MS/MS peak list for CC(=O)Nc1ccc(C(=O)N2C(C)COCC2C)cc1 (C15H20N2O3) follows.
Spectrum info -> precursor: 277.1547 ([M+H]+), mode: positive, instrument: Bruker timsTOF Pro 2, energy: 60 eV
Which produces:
(65.0391 186) [C5H5+] (92.0498 1000) [C6H6N+] (93.0337 32) [C6H5O+] (119.0617 26) [C7H7N2+] (120.0447 780) [C7H6NO+] (121.0279 42)
Ion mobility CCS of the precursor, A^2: 167.0
